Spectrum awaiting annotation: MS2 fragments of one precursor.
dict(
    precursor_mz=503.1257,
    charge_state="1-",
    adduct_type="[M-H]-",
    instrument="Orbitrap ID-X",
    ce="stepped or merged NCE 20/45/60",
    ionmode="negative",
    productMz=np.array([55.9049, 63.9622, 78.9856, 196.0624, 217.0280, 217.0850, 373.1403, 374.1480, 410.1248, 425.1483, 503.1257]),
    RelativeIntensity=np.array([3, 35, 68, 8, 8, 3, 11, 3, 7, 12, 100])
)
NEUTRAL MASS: 504.1347
FORMULA: C22H25ClN6O4S
CLASS: Morpholines
GROUPS: methoxy; aniline nitrogen; sulfonamide; benzene ring; morpholine; pyrimidine; aryl chloride
SMILES: N1(c2ccc(Nc3ncc(Cl)c(Nc4ccccc4NS(C)(=O)=O)n3)c(OC)c2)CCOCC1
